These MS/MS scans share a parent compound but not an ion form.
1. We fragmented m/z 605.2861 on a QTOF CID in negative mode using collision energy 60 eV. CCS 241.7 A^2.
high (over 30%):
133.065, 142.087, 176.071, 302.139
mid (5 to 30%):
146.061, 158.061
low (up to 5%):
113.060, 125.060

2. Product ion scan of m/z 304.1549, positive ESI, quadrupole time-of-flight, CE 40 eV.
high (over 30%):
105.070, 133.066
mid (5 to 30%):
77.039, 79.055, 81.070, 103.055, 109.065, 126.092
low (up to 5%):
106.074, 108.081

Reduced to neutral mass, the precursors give 303.1467 from 605.2861 as [2M-H]-; 303.1476 from 304.1549 as [M+H]+.
Formula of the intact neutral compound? C17H21NO4. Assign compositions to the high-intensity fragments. from the [M+H]+ precursor, 133.066 C9H9O+, 126.092 C7H12NO+, 109.065 C7H9O+, 105.070 C8H9+, 81.070 C6H9+. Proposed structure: O=C(O)C(CNC(=O)C1COc2ccccc2C1)CC1CC1.
